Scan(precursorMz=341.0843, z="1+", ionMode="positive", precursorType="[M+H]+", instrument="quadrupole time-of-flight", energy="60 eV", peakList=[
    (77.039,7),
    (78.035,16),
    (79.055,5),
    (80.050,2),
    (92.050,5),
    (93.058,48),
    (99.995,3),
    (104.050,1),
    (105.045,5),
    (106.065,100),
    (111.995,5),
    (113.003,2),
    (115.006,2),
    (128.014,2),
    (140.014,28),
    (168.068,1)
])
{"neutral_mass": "340.0761", "precursor_ion": "C14H18ClN4O2S+", "formula": "C14H17ClN4O2S", "smiles": "CCNc1ncc(S(=O)(=O)NCCc2cccnc2)cc1Cl"}
